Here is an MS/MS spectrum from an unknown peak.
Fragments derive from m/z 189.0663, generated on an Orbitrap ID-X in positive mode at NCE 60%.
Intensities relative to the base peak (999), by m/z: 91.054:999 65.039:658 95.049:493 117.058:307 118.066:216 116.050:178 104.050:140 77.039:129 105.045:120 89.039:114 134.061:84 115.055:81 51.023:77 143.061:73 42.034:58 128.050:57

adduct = [M+H]+
formula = C10H8N2O2
smiles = O=C(O)c1ccc(-n2cccn2)cc1
name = 4-(1H-Pyrazol-1-yl)benzoic acid
